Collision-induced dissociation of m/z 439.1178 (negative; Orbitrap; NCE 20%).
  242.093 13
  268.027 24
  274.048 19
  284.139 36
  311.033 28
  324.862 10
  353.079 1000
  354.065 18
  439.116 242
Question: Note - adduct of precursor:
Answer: [M-H]-
Question: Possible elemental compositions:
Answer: C22H21ClN4O4 (-0.1 ppm), C13H23F3N2O11 (-0.7 ppm), C19H30ClFO4S2 (-1.7 ppm), C14H27F3N2O6S2 (-2.7 ppm), C16H22F6O7 (-4.3 ppm); 144 CHNOPSFCl formulas within 5 ppm
Question: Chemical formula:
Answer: C22H21ClN4O4
Question: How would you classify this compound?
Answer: Indoles and derivatives / N-alkylindoles
Question: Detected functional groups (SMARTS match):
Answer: carboxylic acid, benzene ring, pyridine, indole, aryl chloride
Question: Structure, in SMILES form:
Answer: CC(C)Oc1ncc(-c2nc(-c3cccc4c3ccn4CCCC(=O)O)no2)cc1Cl
